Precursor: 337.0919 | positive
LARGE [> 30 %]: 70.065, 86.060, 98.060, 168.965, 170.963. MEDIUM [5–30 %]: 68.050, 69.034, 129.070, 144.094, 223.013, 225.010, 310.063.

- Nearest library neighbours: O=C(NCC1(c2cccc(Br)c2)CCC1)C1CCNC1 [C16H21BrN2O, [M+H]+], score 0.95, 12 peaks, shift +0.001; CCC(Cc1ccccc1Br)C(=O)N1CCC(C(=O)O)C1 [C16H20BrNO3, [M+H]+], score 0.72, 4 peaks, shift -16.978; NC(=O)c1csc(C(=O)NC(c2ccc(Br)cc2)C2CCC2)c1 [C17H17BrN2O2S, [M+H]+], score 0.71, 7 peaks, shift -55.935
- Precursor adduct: [M+H]+
- Suggest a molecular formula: C16H21BrN2O
- Major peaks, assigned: 168.965 C7H6Br+, 144.094 C11H12+, 98.060 C5H8NO+, 86.060 C4H8NO+, 70.065 C4H8N+
- What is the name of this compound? N-{[1-(4-bromophenyl)cyclobutyl]methyl}pyrrolidine-3-carboxamide
- Molecular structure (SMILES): O=C(NCC1(c2ccc(Br)cc2)CCC1)C1CCNC1
- MS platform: Bruker timsTOF Pro 2
- Energy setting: 40 eV
- Collision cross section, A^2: 172.2
